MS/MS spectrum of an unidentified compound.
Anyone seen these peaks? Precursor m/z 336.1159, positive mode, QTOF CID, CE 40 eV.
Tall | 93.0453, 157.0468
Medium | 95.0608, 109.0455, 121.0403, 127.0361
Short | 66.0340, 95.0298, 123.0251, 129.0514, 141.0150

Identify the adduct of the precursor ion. [M+H]+
MolecularFormula: C16H15F2N3O3
Assigned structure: COC(=O)C(c1cc(F)ccc1F)N(C)C(=O)c1cnc(C)cn1
Name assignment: methyl 2-(2,5-difluorophenyl)-2-[N-methyl-1-(5-methylpyrazin-2-yl)formamido]acetate
